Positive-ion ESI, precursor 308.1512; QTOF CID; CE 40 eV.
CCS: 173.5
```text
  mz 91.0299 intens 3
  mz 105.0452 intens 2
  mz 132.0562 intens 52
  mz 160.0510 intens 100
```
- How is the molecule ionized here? [M+H]+
- Which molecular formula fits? C17H17N5O
- Annotated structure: Cn1cnc2cc(C(=O)N(Cc3ccccn3)C3CC3)cnc21
